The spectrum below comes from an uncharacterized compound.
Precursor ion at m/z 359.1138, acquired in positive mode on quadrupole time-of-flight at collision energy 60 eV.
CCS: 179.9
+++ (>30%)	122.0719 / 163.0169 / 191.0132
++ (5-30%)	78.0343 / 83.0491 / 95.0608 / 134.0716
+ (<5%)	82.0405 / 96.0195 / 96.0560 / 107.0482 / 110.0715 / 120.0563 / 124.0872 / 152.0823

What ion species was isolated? [M+H]+
Predicted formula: C15H14F4N4O2
Propose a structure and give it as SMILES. [nH]1ncnc1C1OCCC1CNC(=O)c1ccc(F)c(C(F)(F)F)c1
